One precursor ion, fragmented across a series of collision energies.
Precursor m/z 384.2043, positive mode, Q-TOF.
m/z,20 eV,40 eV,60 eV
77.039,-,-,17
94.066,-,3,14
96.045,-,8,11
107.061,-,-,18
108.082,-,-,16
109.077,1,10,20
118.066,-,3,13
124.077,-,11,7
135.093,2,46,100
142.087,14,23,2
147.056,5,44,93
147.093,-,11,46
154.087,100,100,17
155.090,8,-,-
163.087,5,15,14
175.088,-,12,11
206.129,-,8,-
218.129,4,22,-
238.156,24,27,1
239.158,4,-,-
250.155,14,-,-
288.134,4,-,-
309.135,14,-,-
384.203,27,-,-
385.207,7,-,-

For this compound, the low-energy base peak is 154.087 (C8H12NO2+) and the high-energy base peak is 135.093 (C8H11N2+).
{"adduct": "[M+H]+", "formula": "C20H25N5O3", "smiles": "COCCN1C(=O)CC(CNc2nc3ccccc3o2)C1c1cnn(C)c1C"}
